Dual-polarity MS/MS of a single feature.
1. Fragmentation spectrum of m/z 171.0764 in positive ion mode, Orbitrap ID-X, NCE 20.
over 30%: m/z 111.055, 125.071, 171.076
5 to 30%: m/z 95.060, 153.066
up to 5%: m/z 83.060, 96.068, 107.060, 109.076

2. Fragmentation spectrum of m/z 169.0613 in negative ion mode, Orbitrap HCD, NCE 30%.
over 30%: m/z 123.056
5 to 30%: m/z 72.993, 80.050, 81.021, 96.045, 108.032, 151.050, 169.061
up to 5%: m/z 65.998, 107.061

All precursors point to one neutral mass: 170.0691 from 171.0764 as [M+H]+, 170.0686 from 169.0613 as [M-H]-.
Which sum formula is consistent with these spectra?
C7H10N2O3
MS2 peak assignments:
from the [M+H]+ precursor, 153.066 C7H9N2O2+, 125.071 C6H9N2O+, 111.055 C5H7N2O+, 95.060 C5H7N2+
Structure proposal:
Cn1cc(CC(O)C(=O)O)cn1
